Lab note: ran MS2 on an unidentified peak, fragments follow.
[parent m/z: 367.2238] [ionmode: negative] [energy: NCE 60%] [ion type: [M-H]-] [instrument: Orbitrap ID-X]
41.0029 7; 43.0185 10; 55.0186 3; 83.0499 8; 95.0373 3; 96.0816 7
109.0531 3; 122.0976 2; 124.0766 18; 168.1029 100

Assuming [M-H]-, what neutral mass results? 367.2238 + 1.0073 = 368.2311 Da.
Note: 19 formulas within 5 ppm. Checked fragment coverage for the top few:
C19H32N2O5 -0.1 ppm, 100%
C17H34F2N2O2S +0.5 ppm, 100%
C12H32N8O3S -2.0 ppm, 100%
C13H33N6O4P +2.7 ppm, 100%
C12H29FN8O4 +4.1 ppm, 100%
Equal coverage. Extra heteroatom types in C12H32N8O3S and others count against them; C19H32N2O5 stands (-0.1 ppm, RDBE 5).
Reading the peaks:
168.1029 C9H14NO2-, loss of C10H17NO3
124.0766 C7H10NO-, loss of C12H21NO4
96.0816 C6H10N-, loss of C13H21NO5
83.0499 C5H7O-, loss of C14H24N2O4
43.0185 C2H3O-, loss of C17H28N2O4
41.0029 C2HO-, loss of C17H30N2O4
Substructures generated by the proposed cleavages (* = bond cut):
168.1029 *N1C(C(=O)O)CC2CCCCC21
83.0499 *C(=O)C(*)CCC
Confirmed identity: Perindopril, C19H32N2O5, C1CCC2C(C1)CC(C(=O)O)N2C(=O)C(C)NC(CCC)C(=O)OCC
Positional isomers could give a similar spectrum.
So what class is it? Carboxylic acids and derivatives / Amino acids, peptides, and analogues
